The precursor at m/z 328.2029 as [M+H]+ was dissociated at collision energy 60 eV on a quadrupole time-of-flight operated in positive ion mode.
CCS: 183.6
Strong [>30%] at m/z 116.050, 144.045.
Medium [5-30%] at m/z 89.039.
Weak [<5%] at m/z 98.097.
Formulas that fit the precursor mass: C10H27FN7O2P (+2.6 ppm), C19H25N3O2 (+2.9 ppm), C14H26ClN7 (+5.5 ppm), C16H29N3O2S (-7.4 ppm), C13H30ClN3O4 (+9.6 ppm); 27 CHNOPSFCl formulas within 10 ppm. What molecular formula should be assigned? C19H25N3O2. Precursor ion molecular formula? C19H26N3O2+. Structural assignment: O=C(NC1CCN(CC2CCOC2)CC1)c1ccc2[nH]ccc2c1. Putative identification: N-{1-[(oxolan-3-yl)methyl]piperidin-4-yl}-1H-indole-5-carboxamide.
